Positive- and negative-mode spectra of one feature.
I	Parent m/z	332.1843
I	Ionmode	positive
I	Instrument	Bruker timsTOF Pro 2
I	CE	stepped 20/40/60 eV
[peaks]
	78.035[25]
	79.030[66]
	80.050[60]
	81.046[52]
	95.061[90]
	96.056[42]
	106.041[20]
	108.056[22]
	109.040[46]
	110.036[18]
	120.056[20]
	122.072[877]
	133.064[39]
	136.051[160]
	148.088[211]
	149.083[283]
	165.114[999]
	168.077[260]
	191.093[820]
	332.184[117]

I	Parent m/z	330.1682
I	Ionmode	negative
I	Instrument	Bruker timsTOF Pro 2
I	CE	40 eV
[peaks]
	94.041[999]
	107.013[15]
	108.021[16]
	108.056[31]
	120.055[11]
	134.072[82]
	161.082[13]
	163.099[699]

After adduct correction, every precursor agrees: 331.1770 from 332.1843 as [M+H]+; 331.1755 from 330.1682 as [M-H]-.
FORMULA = C15H21N7O2
FRAGMENTS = from the [M-H]- precursor, 163.099 C8H11N4-; 134.072 C7H8N3-; 108.056 C5H6N3-; 94.041 C4H4N3-
SMILES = COCCn1cc(NC(=O)N2CCN(c3ncccn3)CC2)cn1
